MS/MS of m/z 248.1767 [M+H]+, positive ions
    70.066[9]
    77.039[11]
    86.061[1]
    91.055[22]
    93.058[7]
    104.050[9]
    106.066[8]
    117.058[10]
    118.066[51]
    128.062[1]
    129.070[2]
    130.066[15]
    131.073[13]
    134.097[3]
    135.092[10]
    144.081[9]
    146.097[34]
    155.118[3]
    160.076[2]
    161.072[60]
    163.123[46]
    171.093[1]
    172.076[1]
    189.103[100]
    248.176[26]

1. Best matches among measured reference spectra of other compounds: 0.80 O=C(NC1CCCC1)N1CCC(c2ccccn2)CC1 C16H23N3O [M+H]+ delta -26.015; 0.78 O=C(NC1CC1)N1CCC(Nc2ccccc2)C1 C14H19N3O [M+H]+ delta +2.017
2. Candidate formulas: C11H22FN3O2 (-0.7 ppm), C13H26ClNO (-3.5 ppm), C14H21N3O (+3.9 ppm), C11H25N3OS (-9.7 ppm); 5 CHNOPSFCl formulas within 10 ppm
3. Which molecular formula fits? C14H21N3O
4. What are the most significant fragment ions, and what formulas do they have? 189.103 C11H13N2O+, 163.123 C10H15N2+, 161.072 C9H9N2O+, 146.097 C10H12N+, 118.066 C8H8N+
5. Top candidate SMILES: CCCNC(=O)N1CCC(Nc2ccccc2)C1
6. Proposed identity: 3-(phenylamino)-N-propylpyrrolidine-1-carboxamide
7. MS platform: Bruker timsTOF Pro 2
8. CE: stepped 20/40/60 eV
